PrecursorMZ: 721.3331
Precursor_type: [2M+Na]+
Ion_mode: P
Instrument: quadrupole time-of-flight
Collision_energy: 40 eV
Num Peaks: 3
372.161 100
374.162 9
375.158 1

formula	C19H27NO3S
